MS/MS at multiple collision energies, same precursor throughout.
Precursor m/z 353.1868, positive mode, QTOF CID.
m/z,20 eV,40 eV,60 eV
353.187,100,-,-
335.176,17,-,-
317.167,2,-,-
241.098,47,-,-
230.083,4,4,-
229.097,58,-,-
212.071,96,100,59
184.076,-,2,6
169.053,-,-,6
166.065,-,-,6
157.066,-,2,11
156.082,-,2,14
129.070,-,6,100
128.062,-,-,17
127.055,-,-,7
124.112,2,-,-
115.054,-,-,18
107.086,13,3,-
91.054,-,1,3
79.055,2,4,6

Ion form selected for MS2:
[M+H]+
Main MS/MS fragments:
335.176 C21H23N2O2+, 241.098 C14H13N2O2+, 229.097 C13H13N2O2+, 212.071 C13H10NO2+, 156.082 C11H10N+, 107.086 C8H11+
So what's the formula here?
C21H24N2O3
Candidate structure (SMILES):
Cc1[nH]c(=O)c(C(=O)NCCC2CC3CCC2O3)cc1-c1ccccc1
